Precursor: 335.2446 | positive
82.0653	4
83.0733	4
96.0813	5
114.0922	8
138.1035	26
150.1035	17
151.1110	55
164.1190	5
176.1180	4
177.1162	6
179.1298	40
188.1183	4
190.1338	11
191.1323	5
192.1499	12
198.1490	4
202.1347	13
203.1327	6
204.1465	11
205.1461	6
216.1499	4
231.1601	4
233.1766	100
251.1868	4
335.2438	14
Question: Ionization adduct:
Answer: [M+H]+
Question: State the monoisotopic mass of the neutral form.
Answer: 334.2369
Question: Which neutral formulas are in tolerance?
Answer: C18H30N4O2 (+1.3 ppm), C18H38OS2 (+2.7 ppm), C16H35N2O3P (-3.6 ppm), C11H27FN10O (+6.0 ppm), C14H26N10 (+9.4 ppm); 14 CHNOPSFCl formulas within 10 ppm
Question: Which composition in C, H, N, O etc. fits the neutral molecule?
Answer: C18H30N4O2
Question: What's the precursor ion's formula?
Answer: C18H31N4O2+
Question: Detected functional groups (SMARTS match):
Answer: tertiary amine; piperidine; pyrimidine
Question: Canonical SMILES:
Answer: Cc1cc(CN2CCC(OC3CCOCC3)CC2)nc(N(C)C)n1
Question: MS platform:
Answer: Bruker timsTOF Pro 2
Question: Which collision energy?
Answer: 40 eV
Question: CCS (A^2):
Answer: 189.7
